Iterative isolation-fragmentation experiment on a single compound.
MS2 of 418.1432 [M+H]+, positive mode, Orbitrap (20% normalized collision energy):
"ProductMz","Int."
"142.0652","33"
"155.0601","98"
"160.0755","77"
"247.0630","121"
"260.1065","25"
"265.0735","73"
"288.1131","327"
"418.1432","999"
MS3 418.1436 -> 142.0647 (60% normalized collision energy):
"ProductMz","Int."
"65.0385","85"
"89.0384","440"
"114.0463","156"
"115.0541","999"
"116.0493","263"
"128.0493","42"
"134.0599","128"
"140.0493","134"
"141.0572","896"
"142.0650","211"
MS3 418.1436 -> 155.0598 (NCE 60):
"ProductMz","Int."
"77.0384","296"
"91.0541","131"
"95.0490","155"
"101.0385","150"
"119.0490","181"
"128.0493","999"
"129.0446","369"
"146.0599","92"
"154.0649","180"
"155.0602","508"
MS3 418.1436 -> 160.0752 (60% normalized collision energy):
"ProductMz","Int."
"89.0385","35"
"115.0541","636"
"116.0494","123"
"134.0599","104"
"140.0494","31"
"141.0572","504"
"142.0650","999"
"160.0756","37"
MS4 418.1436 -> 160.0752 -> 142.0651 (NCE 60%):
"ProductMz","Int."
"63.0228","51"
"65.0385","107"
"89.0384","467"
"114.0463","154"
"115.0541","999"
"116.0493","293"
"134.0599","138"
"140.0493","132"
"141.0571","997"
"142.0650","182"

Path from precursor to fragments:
C23H21ClN5O+ -(C13H14ClN3O)-> C10H7N2+
Which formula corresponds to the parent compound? C23H20ClN5O
Give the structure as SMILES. c1(C=NNC(=O)c2cccc(Cn3nc(C)c(Cl)c3C)c2)cccc2cccnc12
